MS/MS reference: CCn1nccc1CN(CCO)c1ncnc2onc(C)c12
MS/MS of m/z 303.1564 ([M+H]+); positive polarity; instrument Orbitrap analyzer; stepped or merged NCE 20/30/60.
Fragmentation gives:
DOMINANT [over 30%]:
81.044 [C4H5N2+], 109.076 [C6H9N2+]
INTERMEDIATE [5 to 30%]:
99.055, 303.156 [C14H19N6O2+]
MINOR [up to 5%]:
69.044 [C3H5N2+], 83.060 [C4H7N2+], 97.076 [C5H9N2+], 207.087 [C9H11N4O2+]
